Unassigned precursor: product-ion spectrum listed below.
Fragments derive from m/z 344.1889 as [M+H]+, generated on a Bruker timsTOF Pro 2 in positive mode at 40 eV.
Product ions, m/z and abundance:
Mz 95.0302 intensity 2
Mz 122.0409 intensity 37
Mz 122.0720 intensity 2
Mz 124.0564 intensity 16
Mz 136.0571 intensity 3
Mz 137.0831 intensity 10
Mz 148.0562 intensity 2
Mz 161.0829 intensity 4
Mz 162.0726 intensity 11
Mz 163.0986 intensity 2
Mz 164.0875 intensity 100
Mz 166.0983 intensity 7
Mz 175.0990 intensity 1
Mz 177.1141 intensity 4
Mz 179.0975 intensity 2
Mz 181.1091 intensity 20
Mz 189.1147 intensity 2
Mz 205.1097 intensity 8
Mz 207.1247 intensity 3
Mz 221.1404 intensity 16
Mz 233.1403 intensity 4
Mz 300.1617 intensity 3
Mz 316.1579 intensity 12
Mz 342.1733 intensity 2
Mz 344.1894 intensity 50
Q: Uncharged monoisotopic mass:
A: 343.1808
Q: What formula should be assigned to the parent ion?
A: C18H23FN5O+
Q: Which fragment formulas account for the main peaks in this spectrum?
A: 181.1091 C8H13N4O+, 164.0875 C10H11FN+, 122.0409 C7H5FN+
Q: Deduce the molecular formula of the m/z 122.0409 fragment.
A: C7H5FN+
Q: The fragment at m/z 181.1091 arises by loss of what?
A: C10H10FN
Q: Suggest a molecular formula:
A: C18H22FN5O
Q: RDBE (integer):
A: 10
Q: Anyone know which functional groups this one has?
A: aniline nitrogen; benzene ring; morpholine; pyrrolidine; pyrimidine; aryl fluoride
Q: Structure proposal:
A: C1CN(c2nccc(NC3CCN(c4ccccc4F)C3)n2)CCO1
